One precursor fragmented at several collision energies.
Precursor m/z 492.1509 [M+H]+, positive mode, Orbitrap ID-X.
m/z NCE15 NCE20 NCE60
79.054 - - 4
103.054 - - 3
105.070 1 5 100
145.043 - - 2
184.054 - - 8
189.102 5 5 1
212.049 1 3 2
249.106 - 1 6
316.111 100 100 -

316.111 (C16H18N3O2S+) rules the low-energy spectrum, and 105.070 (C8H9+) rules the high-energy one.
Product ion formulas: 316.111 C16H18N3O2S+, 105.070 C8H9+. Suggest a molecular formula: C25H25N5O2S2. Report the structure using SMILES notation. n1c(-c2ccccc2)csc1NC(=O)C(CC)Sc1nc(=O)cc(N)n1CCc1ccccc1.
